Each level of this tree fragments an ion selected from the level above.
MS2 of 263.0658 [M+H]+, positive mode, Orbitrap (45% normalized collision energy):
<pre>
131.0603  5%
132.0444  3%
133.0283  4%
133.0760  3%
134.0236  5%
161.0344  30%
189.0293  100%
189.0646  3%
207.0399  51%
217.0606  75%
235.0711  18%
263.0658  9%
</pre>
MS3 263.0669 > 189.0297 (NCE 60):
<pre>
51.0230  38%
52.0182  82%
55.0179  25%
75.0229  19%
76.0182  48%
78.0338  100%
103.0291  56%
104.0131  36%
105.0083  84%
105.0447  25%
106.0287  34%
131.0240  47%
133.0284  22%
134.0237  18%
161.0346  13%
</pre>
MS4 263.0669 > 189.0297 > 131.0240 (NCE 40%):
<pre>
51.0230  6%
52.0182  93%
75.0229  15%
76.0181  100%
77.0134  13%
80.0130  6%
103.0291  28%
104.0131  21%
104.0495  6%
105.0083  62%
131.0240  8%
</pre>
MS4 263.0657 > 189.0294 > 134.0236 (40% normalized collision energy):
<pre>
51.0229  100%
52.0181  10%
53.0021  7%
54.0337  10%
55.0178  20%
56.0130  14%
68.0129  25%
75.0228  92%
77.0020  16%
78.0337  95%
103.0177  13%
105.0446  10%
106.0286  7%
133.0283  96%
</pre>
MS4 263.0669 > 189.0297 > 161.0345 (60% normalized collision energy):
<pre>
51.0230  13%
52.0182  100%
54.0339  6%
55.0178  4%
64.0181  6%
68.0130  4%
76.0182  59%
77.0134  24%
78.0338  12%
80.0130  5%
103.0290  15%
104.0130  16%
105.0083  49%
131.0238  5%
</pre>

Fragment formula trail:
C12H11N2O5+ -(C3H6O2)-> C9H5N2O3+ -(C2H2O2)-> C7H3N2O+
C12H11N2O5+ -(C3H6O2)-> C9H5N2O3+ -(C2HNO)-> C7H4NO2+
C12H11N2O5+ -(C3H6O2)-> C9H5N2O3+ -(CO)-> C8H5N2O2+
What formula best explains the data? C12H10N2O5
What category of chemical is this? Benzodiazines
Structure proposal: CCn1nc(C(=O)O)c(=O)c2cc3c(cc21)OCO3
Substance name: cinoxacin
